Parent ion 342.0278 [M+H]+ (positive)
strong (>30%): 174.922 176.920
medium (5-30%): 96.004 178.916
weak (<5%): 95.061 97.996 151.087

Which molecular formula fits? C13H16BrN3OS
Major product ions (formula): 174.922 C5H4BrS+, 96.004 C5H4S+
Compound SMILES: Cn1ccnc1C1OCCC1NCc1ccc(Br)s1
Which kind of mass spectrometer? Bruker timsTOF Pro 2
Which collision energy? 40 eV
Collision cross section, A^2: 163.5
